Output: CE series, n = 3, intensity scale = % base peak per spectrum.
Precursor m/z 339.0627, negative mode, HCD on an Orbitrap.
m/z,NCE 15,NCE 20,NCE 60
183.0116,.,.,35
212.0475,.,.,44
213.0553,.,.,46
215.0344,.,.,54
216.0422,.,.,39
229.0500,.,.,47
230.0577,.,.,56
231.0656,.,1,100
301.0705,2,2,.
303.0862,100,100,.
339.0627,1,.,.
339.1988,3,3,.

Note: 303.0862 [C16H15O6-] is the top peak at low CE, replaced by 231.0656 [C13H11O4-] once the energy is high.
Adduct: [M+Cl]-
Formula: C16H16O6
Class: Organic oxygen compounds > Organooxygen compounds > Ethers
Np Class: Shikimates and Phenylpropanoids; Isoflavonoids
Smiles: OCC1(O)COc2cc(O)ccc2-c2cc(O)c(O)cc2C1
Name: (R)-7-(Hydroxymethyl)-7,8-dihydro-6H-dibenzo[b,d]oxocine-3,7,10,11-tetraol
